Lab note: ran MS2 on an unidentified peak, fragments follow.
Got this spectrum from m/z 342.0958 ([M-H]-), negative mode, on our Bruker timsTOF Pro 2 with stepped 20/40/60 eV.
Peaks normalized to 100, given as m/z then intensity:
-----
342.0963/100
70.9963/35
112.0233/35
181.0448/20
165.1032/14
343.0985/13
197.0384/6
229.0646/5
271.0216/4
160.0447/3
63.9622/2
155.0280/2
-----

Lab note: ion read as [M-H]-, so M = 342.0958 + 1.0073 = 343.1031 Da.
10 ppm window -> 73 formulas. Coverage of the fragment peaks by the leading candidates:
C14H21N3O3S2 +1.9 ppm, 91%
C12H23FNO5PS +3.5 ppm, 91%
C9H13F4N7O3 +4.3 ppm, 89%
C11H19F2N3O5S +5.0 ppm, 91%
Fragment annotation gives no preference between C14H21N3O3S2 and C11H19F2N3O5S; C14H21N3O3S2 is the formula (+1.9 ppm, RDBE 6).
Key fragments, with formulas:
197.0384 C8H9N2O2S-, loss of C6H11NOS
181.0448 C8H9N2OS-, loss of C6H11NO2S
165.1032 C9H13N2O-, loss of C5H7NO2S2
112.0233 C5H6NS-, loss of C9H14N2O3S
70.9963 C3H3S-, loss of C11H17N3O3S
Hence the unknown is Cc1nc(C)c(C(=O)NC2CS(=O)(=O)CC2N2CCCC2)s1, corresponding to C14H21N3O3S2.
